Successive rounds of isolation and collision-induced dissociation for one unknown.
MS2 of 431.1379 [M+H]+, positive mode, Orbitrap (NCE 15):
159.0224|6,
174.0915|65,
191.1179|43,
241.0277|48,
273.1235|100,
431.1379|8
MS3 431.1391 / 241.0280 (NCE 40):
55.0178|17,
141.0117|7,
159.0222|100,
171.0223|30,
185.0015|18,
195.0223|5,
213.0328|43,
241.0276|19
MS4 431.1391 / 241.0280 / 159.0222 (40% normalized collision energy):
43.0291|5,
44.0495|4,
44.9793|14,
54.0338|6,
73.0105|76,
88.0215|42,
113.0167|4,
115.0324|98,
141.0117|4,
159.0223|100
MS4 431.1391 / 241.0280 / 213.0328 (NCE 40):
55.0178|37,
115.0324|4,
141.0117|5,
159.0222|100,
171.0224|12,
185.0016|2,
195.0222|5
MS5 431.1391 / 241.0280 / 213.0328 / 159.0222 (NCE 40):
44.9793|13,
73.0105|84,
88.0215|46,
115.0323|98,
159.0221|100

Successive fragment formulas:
C20H23N4O5S+, minus C11H14N2O gives C9H9N2O4S+, minus CO gives C8H9N2O3S+, minus C3H2O gives C5H7N2O2S+
- What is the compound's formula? C20H22N4O5S
- What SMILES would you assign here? COc1ccc2[nH]cc(CCNC(=O)c3sc(NC(=O)CCC(=O)O)nc3C)c2c1
- Compound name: EiM08-26631
